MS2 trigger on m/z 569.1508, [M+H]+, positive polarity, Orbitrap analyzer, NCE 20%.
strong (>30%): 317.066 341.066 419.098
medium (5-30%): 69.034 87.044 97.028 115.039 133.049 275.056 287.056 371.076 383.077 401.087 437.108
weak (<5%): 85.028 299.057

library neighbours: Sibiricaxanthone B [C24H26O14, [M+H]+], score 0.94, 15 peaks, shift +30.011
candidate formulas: C16H22F2N10O11 (-0.4 ppm), C37H25ClO4 (-1.1 ppm), C25H28O15 (+1.2 ppm), C26H30ClFN2O7S (-1.9 ppm), C15H33F4N4O8PS2 (+3.8 ppm); 393 CHNOPSFCl formulas within 5 ppm
formula: C25H28O15
class: Organoheterocyclic compounds > Benzopyrans > 1-benzopyrans
np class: Shikimates and Phenylpropanoids; Xanthones
smiles: O(C)c1cc2c(=O)c3c(O)c(C4OC(COC5OCC(O)(CO)C5O)C(O)C(O)C4O)c(O)cc3oc2cc1O
name: Polygalaxanthone III
